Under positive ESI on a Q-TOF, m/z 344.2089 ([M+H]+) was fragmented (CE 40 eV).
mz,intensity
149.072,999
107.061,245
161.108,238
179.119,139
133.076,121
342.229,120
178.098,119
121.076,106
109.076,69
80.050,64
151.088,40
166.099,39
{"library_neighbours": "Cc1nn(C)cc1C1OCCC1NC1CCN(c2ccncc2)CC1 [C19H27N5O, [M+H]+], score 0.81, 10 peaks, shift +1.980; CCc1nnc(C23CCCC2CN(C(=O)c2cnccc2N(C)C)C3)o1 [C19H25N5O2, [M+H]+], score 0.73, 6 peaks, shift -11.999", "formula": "C18H25N5O2", "fragments": "161.108 C10H13N2+; 149.072 C8H9N2O+; 107.061 C6H7N2+", "smiles": "CCn1cc(C2OCCC2CNC(=O)c2cnccc2N(C)C)cn1"}
